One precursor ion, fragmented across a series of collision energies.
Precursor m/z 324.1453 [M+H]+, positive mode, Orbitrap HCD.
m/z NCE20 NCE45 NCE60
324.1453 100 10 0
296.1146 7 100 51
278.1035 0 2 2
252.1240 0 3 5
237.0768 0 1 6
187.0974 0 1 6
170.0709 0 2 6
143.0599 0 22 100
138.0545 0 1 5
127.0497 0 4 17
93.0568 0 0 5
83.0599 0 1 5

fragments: 296.1146 C15H14N5O2+, 127.0497 C5H7N2O2+
formula: C17H17N5O2
smiles: CCOC(=O)c1cnn(-c2cc(Nc3ccccc3)ncn2)c1C
